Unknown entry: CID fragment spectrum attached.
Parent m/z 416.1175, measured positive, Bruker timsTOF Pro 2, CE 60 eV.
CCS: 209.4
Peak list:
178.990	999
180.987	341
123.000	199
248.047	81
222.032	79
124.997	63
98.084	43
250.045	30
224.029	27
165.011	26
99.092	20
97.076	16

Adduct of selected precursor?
[M+H]+
Annotate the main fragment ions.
248.047 C13H11ClNO2+; 222.032 C11H9ClNO2+; 123.000 C7H4Cl+
Composition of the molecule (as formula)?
C21H19ClFN3O3
What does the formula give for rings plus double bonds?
13
Substructures:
amide, tertiary amine, benzene ring, piperazine, furan, aryl fluoride, aryl chloride
Candidate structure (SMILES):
O=C(CN1CCN(C(=O)c2cc3cc(Cl)ccc3o2)CC1)Nc1cccc(F)c1
